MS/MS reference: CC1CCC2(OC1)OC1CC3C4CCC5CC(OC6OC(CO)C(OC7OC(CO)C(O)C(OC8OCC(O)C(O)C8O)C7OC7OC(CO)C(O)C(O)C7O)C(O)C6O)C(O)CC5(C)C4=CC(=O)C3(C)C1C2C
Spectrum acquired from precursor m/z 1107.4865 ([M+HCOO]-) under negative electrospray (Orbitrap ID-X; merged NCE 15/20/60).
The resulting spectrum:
**S [30-100%]** 71.014	85.029	97.029	101.024	113.024
